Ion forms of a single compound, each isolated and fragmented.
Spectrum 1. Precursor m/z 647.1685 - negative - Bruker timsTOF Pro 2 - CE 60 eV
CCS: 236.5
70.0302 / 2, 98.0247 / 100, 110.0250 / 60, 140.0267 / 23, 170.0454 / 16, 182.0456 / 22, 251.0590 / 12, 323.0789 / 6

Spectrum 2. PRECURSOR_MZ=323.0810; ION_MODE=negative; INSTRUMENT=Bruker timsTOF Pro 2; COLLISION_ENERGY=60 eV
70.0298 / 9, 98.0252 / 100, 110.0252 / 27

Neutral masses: 324.0879 from 647.1685 as [2M-H]-, 324.0883 from 323.0810 as [M-H]-.
Empirical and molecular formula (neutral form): C15H17ClN2O4
Note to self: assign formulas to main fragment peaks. from the [2M-H]- precursor, 182.0456 C8H8NO4-; 170.0454 C7H8NO4-; 140.0267 C7H7ClN-; 110.0250 C5H4NO2-; 98.0247 C4H4NO2-
Propose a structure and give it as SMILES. Cc1ccc(Cl)cc1N1CC(C(=O)NCCC(=O)O)CC1=O
